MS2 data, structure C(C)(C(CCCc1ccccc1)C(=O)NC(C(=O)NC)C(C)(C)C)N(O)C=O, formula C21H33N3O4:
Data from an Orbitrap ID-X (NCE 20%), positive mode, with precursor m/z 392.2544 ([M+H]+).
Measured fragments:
**DOMINANT, 30-100%** 86.0964 [C5H12N+]	300.1960 [C19H26NO2+]
**INTERMEDIATE, 5-30%** 145.1336 [C7H17N2O+]	187.1119 [C13H15O+]	248.1284 [C14H18NO3+]	272.2012 [C18H26NO+]	274.1805 [C17H24NO2+]	361.2119 [C20H29N2O4+]
**MINOR, 0-5%** 83.0491	246.1855 [C16H24NO+]
